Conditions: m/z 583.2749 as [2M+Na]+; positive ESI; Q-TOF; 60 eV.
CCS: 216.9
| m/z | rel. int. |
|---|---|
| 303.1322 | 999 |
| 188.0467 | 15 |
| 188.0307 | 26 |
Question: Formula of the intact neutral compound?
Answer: C14H20N2O4
Question: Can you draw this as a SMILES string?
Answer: Cc1cc(O)cc(=O)n1CC(=O)N1CCOCC(C)C1
Question: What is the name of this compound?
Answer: 4-hydroxy-6-methyl-1-[2-(6-methyl-1,4-oxazepan-4-yl)-2-oxoethyl]-1,2-dihydropyridin-2-one
